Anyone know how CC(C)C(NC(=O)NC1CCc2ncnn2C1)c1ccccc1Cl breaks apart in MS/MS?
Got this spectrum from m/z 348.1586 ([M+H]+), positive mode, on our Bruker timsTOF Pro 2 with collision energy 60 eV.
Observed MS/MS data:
125.015:100[C7H6Cl+] 122.072:18[C6H8N3+] 165.078:12[C7H9N4O+] 89.039:5[C7H5+] 99.000:4 96.056:3[C4H6N3+] 103.055:3 139.031:3 90.046:3[C7H6+] 83.048:2[C5H7O+] 95.060:2[C5H7N2+] 120.056:2[C6H6N3+]
CCS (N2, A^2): 182.0
